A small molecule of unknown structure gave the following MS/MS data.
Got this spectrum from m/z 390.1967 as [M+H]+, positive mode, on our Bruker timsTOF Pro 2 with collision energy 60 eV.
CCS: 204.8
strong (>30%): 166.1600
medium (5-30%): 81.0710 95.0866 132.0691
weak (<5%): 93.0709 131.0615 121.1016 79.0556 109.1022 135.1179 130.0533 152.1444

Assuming [M+H]+, what neutral mass results? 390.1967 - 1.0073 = 389.1894 Da.
Taking C19H27N5O2S from the 77 candidates at 10 ppm (+2.3 ppm error, RDBE 9).
Fragment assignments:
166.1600 C11H20N+, loss of C8H8N4O2S
121.1016 C9H13+, loss of C10H15N5O2S
95.0866 C7H11+, loss of C12H17N5O2S
93.0709 C7H9+, loss of C12H19N5O2S
81.0710 C6H9+, loss of C13H19N5O2S
79.0556 C6H7+, loss of C13H21N5O2S
Fragment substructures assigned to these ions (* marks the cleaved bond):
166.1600 *CN1CCCC2(CCCCC2)C1
81.0710 *C1(*)CCCCC1
All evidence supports C19H27N5O2S with the connectivity CS(=O)(=O)c1ccc(-n2nnnc2CN2CCCC3(CCCCC3)C2)cc1.
